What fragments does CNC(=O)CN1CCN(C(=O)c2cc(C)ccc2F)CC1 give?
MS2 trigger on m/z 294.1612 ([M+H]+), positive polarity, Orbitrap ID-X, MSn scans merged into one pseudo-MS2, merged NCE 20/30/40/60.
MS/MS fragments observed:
STRONG: m/z 83.029	109.045 [C7H6F+]	137.040 [C8H6FO+]	235.124 [C13H16FN2O+]	294.161 [C15H21FN3O2+]
MEDIUM: m/z 56.049 [C3H6N+]	57.013	59.029	63.023	99.092 [C5H11N2+]	180.082 [C10H11FNO+]	206.098 [C12H13FNO+]
